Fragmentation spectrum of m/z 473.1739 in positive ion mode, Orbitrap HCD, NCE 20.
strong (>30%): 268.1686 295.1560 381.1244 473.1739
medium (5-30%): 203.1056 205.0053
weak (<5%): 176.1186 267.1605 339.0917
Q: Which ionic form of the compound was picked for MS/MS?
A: [M+H]+
Q: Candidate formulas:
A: C27H25ClN4O2 (0.0 ppm), C33H25FS (+1.1 ppm), C23H23F3N6S (+2.0 ppm), C22H25ClF4N4O (+2.8 ppm), C25H24N6O2S (-3.2 ppm); 155 CHNOPSFCl formulas within 5 ppm
Q: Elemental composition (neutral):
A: C27H25ClN4O2
Q: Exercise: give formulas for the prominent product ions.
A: 381.1244 C21H20ClN3O2+, 295.1560 C17H19N4O+, 205.0053 C11H6ClO2+
Q: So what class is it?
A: Benzenoids > Benzene and substituted derivatives > Anilides
Q: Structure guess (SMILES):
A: N1(c2ccc(N(Cc3ccccn3)C(=O)c3ccc(-c4ccc(Cl)cc4)o3)cc2)CCNCC1
Q: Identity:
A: MK2-IN-1
